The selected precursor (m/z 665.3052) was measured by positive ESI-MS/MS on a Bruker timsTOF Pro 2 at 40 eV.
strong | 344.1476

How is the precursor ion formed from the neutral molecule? [2M+Na]+
What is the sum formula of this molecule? C17H23NO5
